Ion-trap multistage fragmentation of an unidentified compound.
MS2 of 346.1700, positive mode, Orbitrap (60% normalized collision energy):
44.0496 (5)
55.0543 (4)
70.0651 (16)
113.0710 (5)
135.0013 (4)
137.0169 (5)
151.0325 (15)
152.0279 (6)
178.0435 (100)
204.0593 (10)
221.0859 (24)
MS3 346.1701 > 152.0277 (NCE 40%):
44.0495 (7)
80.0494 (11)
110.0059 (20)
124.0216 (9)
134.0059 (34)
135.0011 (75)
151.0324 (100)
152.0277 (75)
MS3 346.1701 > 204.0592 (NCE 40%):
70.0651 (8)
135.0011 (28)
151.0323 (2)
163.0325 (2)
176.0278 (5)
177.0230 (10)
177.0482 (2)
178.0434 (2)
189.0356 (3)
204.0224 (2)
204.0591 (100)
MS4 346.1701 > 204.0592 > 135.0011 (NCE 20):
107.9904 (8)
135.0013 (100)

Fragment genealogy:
C17H24N5OS+ -(C11H18N2O)-> C6H6N3S+
C17H24N5OS+ -(C7H14N2O)-> C10H10N3S+ -(C4H7N)-> C6H3N2S+
Q: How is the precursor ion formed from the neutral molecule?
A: [M+H]+
Q: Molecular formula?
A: C17H23N5OS
Q: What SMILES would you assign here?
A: O=C(NC1CCCCC1)N1CCN(c2ncnc3sccc23)CC1
